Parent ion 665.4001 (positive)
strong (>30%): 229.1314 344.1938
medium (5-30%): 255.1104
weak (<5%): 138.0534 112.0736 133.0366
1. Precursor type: [2M+Na]+
2. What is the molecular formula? C17H27N3O3
3. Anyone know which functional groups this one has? alcohol; urea; pyridine
4. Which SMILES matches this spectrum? CC(CO)CNC(=O)Nc1ncccc1OCC1CCCCC1
5. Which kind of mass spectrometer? Bruker timsTOF Pro 2
6. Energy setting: 60 eV
7. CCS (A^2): 264.4
